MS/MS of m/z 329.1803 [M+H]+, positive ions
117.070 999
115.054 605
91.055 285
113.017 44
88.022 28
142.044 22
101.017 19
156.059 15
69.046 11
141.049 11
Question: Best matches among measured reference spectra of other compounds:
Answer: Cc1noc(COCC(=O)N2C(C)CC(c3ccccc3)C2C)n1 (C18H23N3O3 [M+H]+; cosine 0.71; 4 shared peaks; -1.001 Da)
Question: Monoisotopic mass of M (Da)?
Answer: 328.1722
Question: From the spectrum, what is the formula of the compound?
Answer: C18H24N4S
Question: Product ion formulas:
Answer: 117.070 C9H9+; 115.054 C9H7+; 113.017 C4H5N2S+; 91.055 C7H7+
Question: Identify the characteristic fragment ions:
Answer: 91.055 = benzyl/tropylium
Question: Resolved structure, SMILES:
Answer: CCc1nsc(N2CCCN(C3CCc4ccccc43)CC2)n1
Question: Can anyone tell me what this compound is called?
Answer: 1-(2,3-dihydro-1H-inden-1-yl)-4-(3-ethyl-1,2,4-thiadiazol-5-yl)-1,4-diazepane
Question: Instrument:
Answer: Bruker timsTOF Pro 2
Question: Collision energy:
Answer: 60 eV
Question: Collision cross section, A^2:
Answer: 175.1
